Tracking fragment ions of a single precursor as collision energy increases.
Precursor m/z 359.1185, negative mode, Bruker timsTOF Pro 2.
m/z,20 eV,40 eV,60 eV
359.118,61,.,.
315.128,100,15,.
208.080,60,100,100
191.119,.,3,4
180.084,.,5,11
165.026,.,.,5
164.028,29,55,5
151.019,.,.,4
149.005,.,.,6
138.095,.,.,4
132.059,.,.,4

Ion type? [M-H]-
Top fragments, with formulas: 315.128 C16H19N4OS-, 164.028 C7H6N3S-
Composition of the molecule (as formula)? C17H20N4O3S
Inferred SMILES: Cn1cc(-c2ncc(C(=O)N3C(C(=O)O)CC4CCCCC43)s2)cn1
